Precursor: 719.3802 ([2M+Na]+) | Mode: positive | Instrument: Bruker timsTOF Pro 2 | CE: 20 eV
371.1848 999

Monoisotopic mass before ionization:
348.1950
Neutral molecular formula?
C21H24N4O
